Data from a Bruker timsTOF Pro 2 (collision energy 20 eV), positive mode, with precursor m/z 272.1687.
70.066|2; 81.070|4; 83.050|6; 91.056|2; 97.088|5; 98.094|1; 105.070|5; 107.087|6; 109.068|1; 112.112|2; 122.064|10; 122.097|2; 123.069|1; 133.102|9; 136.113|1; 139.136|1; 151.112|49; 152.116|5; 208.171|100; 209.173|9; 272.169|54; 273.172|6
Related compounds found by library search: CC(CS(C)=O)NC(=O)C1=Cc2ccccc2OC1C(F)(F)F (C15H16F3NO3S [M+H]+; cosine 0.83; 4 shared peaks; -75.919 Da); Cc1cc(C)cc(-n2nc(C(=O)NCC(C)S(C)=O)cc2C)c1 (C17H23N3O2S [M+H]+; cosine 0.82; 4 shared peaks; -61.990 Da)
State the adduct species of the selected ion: [M+H]+
Which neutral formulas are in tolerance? C12H19F2N5 (+2.1 ppm), C14H25NO2S (+3.0 ppm), C7H22FN7OS (+8.7 ppm); 6 CHNOPSFCl formulas within 10 ppm
What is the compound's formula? C14H25NO2S
Q: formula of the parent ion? C14H26NO2S+
MS2 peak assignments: 208.171 C13H22NO+, 151.112 C10H15O+, 133.102 C10H13+, 122.064 C4H12NOS+, 107.087 C8H11+
2D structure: CC(CNC1C2CCOC2C12CCCC2)S(C)=O
Identify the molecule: N-(2-methanesulfinylpropyl)-4-oxaspiro[bicyclo[3.2.0]heptane-6,1'-cyclopentan]-7-amine
